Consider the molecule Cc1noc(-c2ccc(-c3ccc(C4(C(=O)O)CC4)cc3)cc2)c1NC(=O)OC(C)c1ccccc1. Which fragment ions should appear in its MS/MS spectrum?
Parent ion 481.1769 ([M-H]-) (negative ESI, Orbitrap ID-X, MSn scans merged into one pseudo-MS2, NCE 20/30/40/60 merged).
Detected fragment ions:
mz:481.1743 ab:13 "C29H25N2O5-", mz:359.1020 ab:9 "C21H15N2O4-", mz:316.1202 ab:12, mz:315.1125 ab:66 "C20H15N2O2-", mz:314.1048 ab:100, mz:313.0969 ab:47 "C20H13N2O2-", mz:300.0890 ab:6, mz:299.0812 ab:25 "C19H11N2O2-", mz:291.0888 ab:13 "C18H13NO3-", mz:288.1257 ab:15, mz:274.0739 ab:9, mz:247.0993 ab:7, mz:246.0914 ab:17 "C17H12NO-", mz:121.0656 ab:9 "C8H9O-", mz:65.9981 ab:6 "C3NO-", mz:41.9983 ab:21 "CNO-"
